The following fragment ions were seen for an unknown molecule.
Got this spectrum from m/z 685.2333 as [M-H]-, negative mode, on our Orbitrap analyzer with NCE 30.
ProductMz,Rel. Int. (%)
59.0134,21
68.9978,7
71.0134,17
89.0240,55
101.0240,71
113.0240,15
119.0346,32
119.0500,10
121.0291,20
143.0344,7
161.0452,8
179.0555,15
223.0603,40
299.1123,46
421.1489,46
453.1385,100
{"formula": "C31H42O17", "smiles": "C1(OC2OC=C(C(=O)OC)C(CC(=O)OCC3OC(OCCc4ccc(O)cc4)C(O)C(O)C3O)C2=CC)OC(CO)C(O)C(O)C1O", "name": "Nuezhenide", "main_genus": "Ligustrum"}
